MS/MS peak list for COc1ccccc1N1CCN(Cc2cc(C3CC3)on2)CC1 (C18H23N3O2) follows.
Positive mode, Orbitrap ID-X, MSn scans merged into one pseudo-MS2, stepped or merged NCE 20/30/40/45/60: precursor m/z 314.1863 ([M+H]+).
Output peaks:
DOMINANT (above 30% of base peak): 175.0866 [C10H11N2O+]	190.1100 [C11H14N2O+]	205.1335 [C12H17N2O+]	314.1864 [C18H24N3O2+]. INTERMEDIATE (5-30%): 42.0338 [C2H4N+]	51.0229 [C4H3+]	56.0494 [C3H6N+]	65.0385 [C5H5+]	70.0649 [C4H8N+]	77.0385 [C6H5+]	80.0494 [C5H6N+]	95.0490 [C6H7O+]	120.0443 [C7H6NO+]	131.0603 [C8H7N2+]	132.0443 [C8H6NO+]	134.0599 [C8H8NO+]	150.0912 [C9H12NO+]	160.0630 [C9H8N2O+]	162.0912 [C10H12NO+]	185.0960.
